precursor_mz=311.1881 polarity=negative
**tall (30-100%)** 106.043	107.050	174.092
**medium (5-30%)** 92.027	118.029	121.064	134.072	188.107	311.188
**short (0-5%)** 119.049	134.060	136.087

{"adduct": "[M-H]-", "neutral_mass": "312.1950", "candidate_formulas": "C18H24N4O (+1.2 ppm), C8H25FN10S (-4.7 ppm), C11H21FN10 (+6.1 ppm), C12H26F2N4O3 (-6.2 ppm); 21 CHNOPSFCl formulas within 10 ppm", "formula": "C18H24N4O", "fragments": "174.092 C11H12NO-, 107.050 C7H7O-, 106.043 C5H4N3-", "smiles": "Cn1c(CN(Cc2cccc(O)c2)CC2CC2)nnc1C1CC1", "instrument": "Bruker timsTOF Pro 2", "collision_energy": "40 eV", "ccs": "184.1"}
